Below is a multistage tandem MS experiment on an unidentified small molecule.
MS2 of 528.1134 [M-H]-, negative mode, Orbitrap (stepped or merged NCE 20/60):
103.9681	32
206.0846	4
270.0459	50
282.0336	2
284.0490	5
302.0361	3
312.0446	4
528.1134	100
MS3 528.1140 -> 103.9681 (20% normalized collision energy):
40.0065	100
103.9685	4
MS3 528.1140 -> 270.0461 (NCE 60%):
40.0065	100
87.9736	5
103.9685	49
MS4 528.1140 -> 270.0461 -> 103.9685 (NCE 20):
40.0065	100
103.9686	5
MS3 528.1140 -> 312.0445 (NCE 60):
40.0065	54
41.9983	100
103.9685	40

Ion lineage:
C29H23ClN3O3S- -(C28H23ClNO)-> CN2O2S-
C29H23ClN3O3S- -(C14H13Cl)-> C15H10N3O3S-
{"formula": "C29H24ClN3O3S", "smiles": "Cc1ccc(CN(Cc2ccc(-c3ccccc3S(=O)(=O)NC#N)cc2)C(=O)c2ccccc2Cl)cc1"}
